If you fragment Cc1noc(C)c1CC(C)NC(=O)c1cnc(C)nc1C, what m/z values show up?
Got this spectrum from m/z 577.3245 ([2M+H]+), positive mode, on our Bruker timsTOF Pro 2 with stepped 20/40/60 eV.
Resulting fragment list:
289.1665	100
135.0562	19
96.0833	3
CCS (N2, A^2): 225.5
